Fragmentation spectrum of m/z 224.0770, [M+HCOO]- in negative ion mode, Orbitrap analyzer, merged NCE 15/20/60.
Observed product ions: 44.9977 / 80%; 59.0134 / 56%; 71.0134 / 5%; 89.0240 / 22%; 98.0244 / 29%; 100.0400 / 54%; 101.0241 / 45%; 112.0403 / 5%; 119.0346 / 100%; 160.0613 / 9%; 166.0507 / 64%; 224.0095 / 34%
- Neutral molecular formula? C6H13NO5
- Which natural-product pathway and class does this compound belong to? Carbohydrates / Aminosugars and aminoglycosides
- Suggested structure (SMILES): NC(C=O)C(O)C(O)C(O)CO
- Name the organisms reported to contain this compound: Escherichia coli
